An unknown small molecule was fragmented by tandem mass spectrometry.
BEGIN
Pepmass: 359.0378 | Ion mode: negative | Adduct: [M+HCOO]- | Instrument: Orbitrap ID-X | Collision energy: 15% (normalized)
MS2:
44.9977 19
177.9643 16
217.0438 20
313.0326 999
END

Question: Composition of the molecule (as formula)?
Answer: C12H14N2O4S2
Question: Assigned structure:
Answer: CCN(c1cccc(O)c1)S(=O)(=O)c1csnc1OC
